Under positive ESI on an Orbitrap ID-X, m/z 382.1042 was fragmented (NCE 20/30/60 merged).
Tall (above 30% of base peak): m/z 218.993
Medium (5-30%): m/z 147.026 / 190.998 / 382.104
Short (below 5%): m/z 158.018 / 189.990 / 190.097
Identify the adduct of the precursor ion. [M+H]+. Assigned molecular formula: C20H19N3OS2. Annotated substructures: amide; aniline nitrogen; pyridine; piperazine; thiophene. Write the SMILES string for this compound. O=C(c1cc2c(s1)-c1ccsc1CC2)N1CCN(c2ccccn2)CC1.
